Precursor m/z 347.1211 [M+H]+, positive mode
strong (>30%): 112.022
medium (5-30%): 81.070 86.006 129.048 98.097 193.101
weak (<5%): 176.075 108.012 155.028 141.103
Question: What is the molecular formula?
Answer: C13H22N4O3S2
Question: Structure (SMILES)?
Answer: CC(NC(=O)NC1CCCCC1NS(C)(=O)=O)c1nccs1
Question: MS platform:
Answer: Bruker timsTOF Pro 2
Question: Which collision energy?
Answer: 40 eV
Question: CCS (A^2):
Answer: 173.9
